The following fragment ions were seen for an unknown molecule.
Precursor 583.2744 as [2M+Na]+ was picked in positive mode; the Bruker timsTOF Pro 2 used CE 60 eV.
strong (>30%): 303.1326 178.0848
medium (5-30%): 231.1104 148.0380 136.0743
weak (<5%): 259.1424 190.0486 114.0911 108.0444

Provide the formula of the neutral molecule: C14H20N2O4
functional_groups: carboxylic acid, amide
Best-matching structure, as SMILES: Cn1cccc1C(=O)N(CCC(=O)O)CC1CCCO1
